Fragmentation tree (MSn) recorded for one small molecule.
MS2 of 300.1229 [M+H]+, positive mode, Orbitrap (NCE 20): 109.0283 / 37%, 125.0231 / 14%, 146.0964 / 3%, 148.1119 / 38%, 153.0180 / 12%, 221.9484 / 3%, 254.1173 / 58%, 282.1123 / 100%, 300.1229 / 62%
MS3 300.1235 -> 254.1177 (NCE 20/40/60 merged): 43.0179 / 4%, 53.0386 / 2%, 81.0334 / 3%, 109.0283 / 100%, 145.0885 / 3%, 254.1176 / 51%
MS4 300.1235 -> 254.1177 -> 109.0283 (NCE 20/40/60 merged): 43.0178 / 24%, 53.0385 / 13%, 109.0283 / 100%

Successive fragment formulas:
C17H18NO4+ -(CH2O2)-> C16H16NO2+ -(C10H11N)-> C6H5O2+
Anyone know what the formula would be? C17H17NO4
Canonical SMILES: O=C(O)Cc1occc1C(=O)N1CCc2ccccc2CC1
